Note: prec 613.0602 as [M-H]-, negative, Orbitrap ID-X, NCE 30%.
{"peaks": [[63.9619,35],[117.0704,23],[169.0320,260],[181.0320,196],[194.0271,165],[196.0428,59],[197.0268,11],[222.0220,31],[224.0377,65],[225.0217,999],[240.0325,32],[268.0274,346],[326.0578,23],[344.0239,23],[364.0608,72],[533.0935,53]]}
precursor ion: C29H23Cl2N2O7S-
formula: C29H24Cl2N2O7S
groups: carboxylic acid, amide, benzene ring, furan, aryl chloride
name: Lifitegrast
smiles: CS(=O)(=O)c1cccc(CC(NC(=O)c2c(Cl)cc3c(c2Cl)CCN(C(=O)c2ccc4ccoc4c2)C3)C(=O)O)c1
